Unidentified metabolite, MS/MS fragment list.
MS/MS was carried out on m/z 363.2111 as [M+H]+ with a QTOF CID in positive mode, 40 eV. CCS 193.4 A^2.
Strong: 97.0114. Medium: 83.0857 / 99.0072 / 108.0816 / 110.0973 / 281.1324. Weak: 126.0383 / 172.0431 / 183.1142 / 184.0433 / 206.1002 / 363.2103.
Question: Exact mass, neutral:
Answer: 362.2028
Question: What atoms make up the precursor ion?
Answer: C20H31N2O2S+
Question: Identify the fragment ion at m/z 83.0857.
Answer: C6H11+
Question: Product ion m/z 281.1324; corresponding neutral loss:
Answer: C6H10
Question: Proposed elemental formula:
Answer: C20H30N2O2S
Question: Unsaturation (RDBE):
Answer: 7
Question: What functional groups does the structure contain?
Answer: amide, secondary amine, piperidine, thiophene
Question: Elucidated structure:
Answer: C1CNCCC12CC2N(Cc1ccsc1)C(=O)COC1CCCCC1
Question: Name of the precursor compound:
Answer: N-{6-azaspiro[2.5]octan-1-yl}-2-(cyclohexyloxy)-N-[(thiophen-3-yl)methyl]acetamide
